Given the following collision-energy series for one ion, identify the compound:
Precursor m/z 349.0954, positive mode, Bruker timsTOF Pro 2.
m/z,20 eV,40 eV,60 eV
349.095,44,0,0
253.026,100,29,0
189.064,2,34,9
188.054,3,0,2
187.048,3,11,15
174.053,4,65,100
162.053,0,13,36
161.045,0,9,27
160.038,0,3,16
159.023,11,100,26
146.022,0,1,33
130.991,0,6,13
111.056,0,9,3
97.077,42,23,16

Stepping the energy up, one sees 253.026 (C8H8F3N2O2S+) lose its lead to 174.053 (C8H7F3N+).
How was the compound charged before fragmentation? [M+H]+
State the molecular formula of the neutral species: C13H15F3N4O2S
Record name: 1-ethyl-N-{2-[5-(trifluoromethyl)pyridin-2-yl]ethyl}-1H-pyrazole-4-sulfonamide
SMILES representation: CCn1cc(S(=O)(=O)NCCc2ccc(C(F)(F)F)cn2)cn1
